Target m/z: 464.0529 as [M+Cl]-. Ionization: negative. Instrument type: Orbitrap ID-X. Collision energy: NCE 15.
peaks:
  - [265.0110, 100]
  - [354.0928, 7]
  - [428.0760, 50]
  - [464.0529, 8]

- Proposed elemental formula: C20H19N3O4S2
- Annotated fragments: 428.0760 C20H18N3O4S2-, 265.0110 C11H9N2O2S2-
- In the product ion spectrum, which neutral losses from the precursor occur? ClH (hydrogen chloride) to 428.0760
- Assigned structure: CCOc1ccc(NC(=O)CSc2ccc(S(=O)(=O)c3ccccc3)nn2)cc1
- So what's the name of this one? 2-{[6-(BENZENESULFONYL)PYRIDAZIN-3-YL]SULFANYL}-N-(4-ETHOXYPHENYL)ACETAMIDE
